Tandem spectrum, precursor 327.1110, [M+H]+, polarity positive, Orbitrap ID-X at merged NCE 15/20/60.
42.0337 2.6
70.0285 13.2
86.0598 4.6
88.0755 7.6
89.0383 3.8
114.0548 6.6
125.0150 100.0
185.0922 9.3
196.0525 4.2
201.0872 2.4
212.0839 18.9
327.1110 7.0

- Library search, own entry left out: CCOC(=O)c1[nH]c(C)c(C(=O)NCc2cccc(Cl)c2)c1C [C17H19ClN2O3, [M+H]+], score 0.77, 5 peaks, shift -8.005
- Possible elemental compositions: C8H19ClN8O2S (-0.9 ppm), C15H19ClN2O4 (+1.2 ppm), C17H10N8 (+2.7 ppm); 30 CHNOPSFCl formulas within 5 ppm
- Give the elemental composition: C15H19ClN2O4
- Major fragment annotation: 196.0525 C10H11ClNO+, 185.0922 C8H13N2O3+, 125.0150 C7H6Cl+, 114.0548 C5H8NO2+, 89.0383 C7H5+, 88.0755 C4H10NO+, 86.0598 C4H8NO+, 70.0285 C3H4NO+
- What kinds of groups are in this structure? carboxylic acid; urea; benzene ring; morpholine; aryl chloride
- Molecular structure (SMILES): O=C(O)CCN(Cc1ccc(Cl)cc1)C(=O)N1CCOCC1
